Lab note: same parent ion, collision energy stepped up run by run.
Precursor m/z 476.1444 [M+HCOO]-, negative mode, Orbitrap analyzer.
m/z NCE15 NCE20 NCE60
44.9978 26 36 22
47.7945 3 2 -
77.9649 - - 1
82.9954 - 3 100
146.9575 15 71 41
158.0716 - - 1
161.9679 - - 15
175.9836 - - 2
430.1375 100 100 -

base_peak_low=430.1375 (C20H24N5O2S2-); base_peak_high=82.9954 (C4H3S-)
1. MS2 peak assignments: 430.1375 C20H24N5O2S2-, 146.9575 C4H3O2S2-, 82.9954 C4H3S-
2. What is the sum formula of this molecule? C20H25N5O2S2
3. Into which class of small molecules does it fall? Organoheterocyclic compounds / Pyridines and derivatives
4. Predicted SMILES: O=S(=O)(c1cccs1)N1CCCC2(C1)Nc1cccnc1N=C2NC1CCCC1
5. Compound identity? (Chimeric precursor selection)
